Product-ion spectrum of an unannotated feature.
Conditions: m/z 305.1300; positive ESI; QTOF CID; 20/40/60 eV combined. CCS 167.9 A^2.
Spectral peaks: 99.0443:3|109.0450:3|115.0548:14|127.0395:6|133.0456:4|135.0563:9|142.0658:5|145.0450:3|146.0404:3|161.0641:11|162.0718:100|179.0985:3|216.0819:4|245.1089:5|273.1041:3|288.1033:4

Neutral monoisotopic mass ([M+H]+): 305.1300 - 1.0073 = 304.1227 Da
10 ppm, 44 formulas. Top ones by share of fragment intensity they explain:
C7H19F2N6O3P +1.0 ppm, 92%
C16H17FN2O3 +1.3 ppm, 98%
C10H18FN6O2P +4.7 ppm, 92%
Given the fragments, C16H17FN2O3 is the most plausible formula (+1.3 ppm; RDBE 9).
Proposed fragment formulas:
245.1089 C14H14FN2O+, loss of C2H4O2
216.0819 C13H11FNO+, loss of C3H7NO2
162.0718 C10H9FN+, loss of C6H9NO3
161.0641 C10H8FN+, loss of C6H10NO3
127.0395 C6H7O3+, loss of C10H11FN2
Putative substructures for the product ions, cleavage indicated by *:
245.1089 *C1CC1C(=O)NCCc1c[nH]c2ccc(F)cc12
162.0718 *CCc1c[nH]c2ccc(F)cc12
161.0641 *CCc1c[nH]c2ccc(F)cc12
127.0395 *C(=O)C1CC1C(=O)OC
Conclusion: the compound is [nH]1cc(CCNC(=O)C2CC2C(=O)OC)c2cc(F)ccc12, formula C16H17FN2O3.
